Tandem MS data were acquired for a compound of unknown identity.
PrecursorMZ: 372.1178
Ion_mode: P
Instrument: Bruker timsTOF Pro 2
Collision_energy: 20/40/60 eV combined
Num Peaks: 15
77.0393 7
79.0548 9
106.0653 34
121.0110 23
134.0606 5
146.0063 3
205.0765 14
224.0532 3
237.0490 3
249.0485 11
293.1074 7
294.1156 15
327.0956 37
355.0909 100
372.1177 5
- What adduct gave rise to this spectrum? [M+H]+
- Assigned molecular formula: C22H17N3OS
- Molecular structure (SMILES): NC(=O)C(Sc1nnc(-c2ccccc2)c2ccccc12)c1ccccc1
